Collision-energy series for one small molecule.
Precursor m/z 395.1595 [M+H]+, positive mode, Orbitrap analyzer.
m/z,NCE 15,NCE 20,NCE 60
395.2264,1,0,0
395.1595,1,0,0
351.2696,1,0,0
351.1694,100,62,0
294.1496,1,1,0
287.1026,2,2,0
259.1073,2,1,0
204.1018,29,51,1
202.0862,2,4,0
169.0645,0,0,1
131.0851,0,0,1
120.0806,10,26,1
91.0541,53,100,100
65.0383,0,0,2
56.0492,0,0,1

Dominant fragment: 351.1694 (C21H23N2O3+) at low energy, 91.0541 (C7H7+) at high energy.
FORMULA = C22H22N2O5
SMILES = O=C(NCC(=O)N1CCC2(CC1)OC(=O)c1ccccc12)OCc1ccccc1
